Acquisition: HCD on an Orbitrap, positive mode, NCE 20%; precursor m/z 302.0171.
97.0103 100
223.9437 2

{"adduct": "[M+H]+", "neutral_mass": "301.0095", "formula": "C13H13Cl2NOS", "smiles": "COc1c(Cl)cc(Cl)cc1CNCc1cccs1"}
